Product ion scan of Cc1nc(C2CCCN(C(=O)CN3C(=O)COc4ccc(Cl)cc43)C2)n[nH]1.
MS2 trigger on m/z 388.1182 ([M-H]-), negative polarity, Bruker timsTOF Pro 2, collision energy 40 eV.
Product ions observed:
#Mass  Height
96.0573  43
151.9905  27
154.0065  45
165.1144  1000
179.9859  78
182.0016  118
Collision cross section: 186.7
